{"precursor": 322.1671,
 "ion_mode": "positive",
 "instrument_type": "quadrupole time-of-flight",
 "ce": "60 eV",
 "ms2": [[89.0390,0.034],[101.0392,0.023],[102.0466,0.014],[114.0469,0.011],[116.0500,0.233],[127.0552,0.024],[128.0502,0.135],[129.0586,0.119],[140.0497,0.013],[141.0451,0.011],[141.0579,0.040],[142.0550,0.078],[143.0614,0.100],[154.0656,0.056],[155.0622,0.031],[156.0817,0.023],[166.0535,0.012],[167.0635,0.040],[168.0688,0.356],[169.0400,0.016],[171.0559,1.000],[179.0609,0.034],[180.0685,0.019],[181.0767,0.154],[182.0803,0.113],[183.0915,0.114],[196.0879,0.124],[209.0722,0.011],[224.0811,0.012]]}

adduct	[M+H]+
candidate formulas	C10H21ClFN9 (+1.8 ppm), C18H19N5O (+2.7 ppm), C18H27NS2 (+4.1 ppm), C13H25FN3O3P (-6.0 ppm), C16H29Cl2NO (-8.7 ppm); 25 CHNOPSFCl formulas within 10 ppm
formula	C18H19N5O
smiles	Cc1c(C(=O)NCC2CCC2)nnn1-c1cccc2ncccc12
